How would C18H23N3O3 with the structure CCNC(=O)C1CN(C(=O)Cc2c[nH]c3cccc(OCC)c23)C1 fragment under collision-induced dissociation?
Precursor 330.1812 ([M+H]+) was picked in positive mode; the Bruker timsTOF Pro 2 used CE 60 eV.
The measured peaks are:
- above 30% of base peak: 130.066 [C9H8N+]	131.073 [C9H9N+]	146.097 [C10H12N+]
- 5-30%: 77.039 [C6H5+]	100.076 [C5H10NO+]	103.055	117.058 [C8H7N+]	118.065 [C8H8N+]	128.050 [C9H6N+]	128.062	129.070	145.053 [C9H7NO+]	146.060 [C9H8NO+]	156.081 [C11H10N+]	159.068 [C10H9NO+]	174.091 [C11H12NO+]
- below 5%: 91.055	127.055	144.082 [C10H10N+]	145.088 [C10H11N+]
CCS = 183.4
